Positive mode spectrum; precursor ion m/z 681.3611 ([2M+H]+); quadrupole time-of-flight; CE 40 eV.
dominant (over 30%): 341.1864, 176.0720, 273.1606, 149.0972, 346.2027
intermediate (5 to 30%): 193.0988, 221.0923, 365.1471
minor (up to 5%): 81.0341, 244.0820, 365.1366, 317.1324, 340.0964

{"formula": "C20H24N2O3", "smiles": "CC(=O)NCc1ccc(C(=O)N2CCC(C)CC2c2ccco2)cc1"}
